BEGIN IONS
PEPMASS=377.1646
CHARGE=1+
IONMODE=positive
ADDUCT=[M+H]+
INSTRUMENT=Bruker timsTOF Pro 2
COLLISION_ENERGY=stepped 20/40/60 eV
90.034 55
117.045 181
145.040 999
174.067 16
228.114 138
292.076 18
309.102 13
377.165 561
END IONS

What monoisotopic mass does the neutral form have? 376.1569
Mass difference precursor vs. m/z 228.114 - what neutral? C5H11NO2S
Molecular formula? C18H24N4O3S
Total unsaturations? 9
Detected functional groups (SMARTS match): amide, sulfonamide, pyridine, piperidine, imidazole
Propose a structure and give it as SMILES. O=C(c1cn2ccccc2n1)N1CCCC(S(=O)(=O)NC2CCCC2)C1
